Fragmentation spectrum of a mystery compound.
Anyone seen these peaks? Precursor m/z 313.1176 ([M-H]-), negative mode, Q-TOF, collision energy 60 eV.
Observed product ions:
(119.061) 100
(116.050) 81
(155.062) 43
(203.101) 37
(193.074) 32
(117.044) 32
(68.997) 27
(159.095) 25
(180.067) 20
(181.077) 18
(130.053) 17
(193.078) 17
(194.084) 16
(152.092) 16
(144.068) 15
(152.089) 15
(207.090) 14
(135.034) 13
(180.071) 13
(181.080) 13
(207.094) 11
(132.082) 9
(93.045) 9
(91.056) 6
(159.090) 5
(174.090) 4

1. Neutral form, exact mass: 314.1242
2. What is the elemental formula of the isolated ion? C15H16F3N2O2-
3. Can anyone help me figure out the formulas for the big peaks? 155.062 C10H7N2-; 119.061 C7H7N2-; 116.050 C8H6N-
4. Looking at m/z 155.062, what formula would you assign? C10H7N2-
5. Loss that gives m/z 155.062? C5H9F3O2
6. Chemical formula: C15H17F3N2O2
7. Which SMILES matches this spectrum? O=C(O)c1cccnc1N1CCC(C(F)(F)F)C2(CCC2)C1
8. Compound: 2-[9-(trifluoromethyl)-6-azaspiro[3.5]nonan-6-yl]pyridine-3-carboxylic acid
